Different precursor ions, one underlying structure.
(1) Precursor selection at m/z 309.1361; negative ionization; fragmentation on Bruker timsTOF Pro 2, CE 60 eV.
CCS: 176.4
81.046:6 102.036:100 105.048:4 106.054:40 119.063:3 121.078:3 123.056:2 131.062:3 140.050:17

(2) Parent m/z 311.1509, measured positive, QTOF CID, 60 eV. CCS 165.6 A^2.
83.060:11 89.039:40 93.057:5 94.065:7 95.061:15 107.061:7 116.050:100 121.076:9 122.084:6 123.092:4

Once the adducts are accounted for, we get 310.1434 from 309.1361 as [M-H]-; 310.1436 from 311.1509 as [M+H]+.
FORMULA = C17H18N4O2
FRAGMENTS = from the [M+H]+ precursor, 121.076 C7H9N2+, 116.050 C8H6N+, 95.061 C5H7N2+, 89.039 C7H5+, 83.060 C4H7N2+
SMILES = Cn1nccc1C1OCCC1C(=O)NCc1cccc(C#N)c1
